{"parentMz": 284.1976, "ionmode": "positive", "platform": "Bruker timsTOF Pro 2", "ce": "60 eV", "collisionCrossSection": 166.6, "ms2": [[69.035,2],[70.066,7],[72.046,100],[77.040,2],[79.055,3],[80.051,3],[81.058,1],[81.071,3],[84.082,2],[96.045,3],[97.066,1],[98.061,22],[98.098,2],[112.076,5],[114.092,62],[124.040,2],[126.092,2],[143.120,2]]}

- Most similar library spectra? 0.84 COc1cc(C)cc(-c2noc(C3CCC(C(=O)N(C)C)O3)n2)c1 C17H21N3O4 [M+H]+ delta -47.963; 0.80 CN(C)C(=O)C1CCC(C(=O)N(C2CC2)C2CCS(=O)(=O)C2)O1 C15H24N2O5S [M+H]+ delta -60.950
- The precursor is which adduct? [M+H]+
- Which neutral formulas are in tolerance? C14H25N3O3 (+2.6 ppm), C9H26ClN7O (+5.6 ppm), C12H22FN7 (-6.2 ppm), C8H26N7O2P (+6.2 ppm); 8 CHNOPSFCl formulas within 10 ppm
- MolecularFormula: C14H25N3O3
- Hydrogen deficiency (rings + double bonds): 4
- SMILES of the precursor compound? CCC1OCCC1NC(=O)N1CCC(C(=O)N(C)C)C1
